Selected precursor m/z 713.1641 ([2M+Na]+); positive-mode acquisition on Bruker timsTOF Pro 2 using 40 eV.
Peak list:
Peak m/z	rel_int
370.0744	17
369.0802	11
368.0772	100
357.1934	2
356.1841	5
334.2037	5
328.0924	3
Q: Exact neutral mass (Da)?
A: 345.0882
Q: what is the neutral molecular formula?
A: C14H19NO7S
